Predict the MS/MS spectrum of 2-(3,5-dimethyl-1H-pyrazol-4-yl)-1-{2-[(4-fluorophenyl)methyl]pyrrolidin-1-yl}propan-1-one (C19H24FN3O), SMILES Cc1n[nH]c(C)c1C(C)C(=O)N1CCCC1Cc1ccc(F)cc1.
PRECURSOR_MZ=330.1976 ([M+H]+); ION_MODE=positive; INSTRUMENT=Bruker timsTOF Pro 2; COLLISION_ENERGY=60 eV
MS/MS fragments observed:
Mz 68.0503 Int 2 = C4H6N+
Mz 80.0500 Int 3 = C5H6N+
Mz 82.0657 Int 11 = C5H8N+
Mz 83.0736 Int 12 = C5H9N+
Mz 95.0610 Int 2
Mz 97.0764 Int 2 = C5H9N2+
Mz 108.0685 Int 2 = C6H8N2+
Mz 109.0454 Int 19 = C7H6F+
Mz 109.0768 Int 3
Mz 123.0926 Int 100
Mz 135.0614 Int 4 = C9H8F+
